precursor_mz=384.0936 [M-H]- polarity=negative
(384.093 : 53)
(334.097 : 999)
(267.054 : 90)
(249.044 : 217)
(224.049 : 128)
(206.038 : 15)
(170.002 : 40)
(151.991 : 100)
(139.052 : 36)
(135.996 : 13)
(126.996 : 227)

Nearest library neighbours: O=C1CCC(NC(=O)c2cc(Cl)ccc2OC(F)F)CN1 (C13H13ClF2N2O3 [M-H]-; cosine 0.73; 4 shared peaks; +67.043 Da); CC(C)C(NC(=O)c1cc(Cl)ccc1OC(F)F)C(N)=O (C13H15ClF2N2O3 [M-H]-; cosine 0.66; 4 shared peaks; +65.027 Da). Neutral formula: C17H18ClF2N3O3. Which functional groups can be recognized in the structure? amide, benzene ring, aryl chloride. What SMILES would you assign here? o1nc(C2CC2)nc1C(NC(=O)c1cc(Cl)ccc1OC(F)F)C(C)C. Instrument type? Bruker timsTOF Pro 2. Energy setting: stepped 20/40/60 eV. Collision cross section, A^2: 188.1.
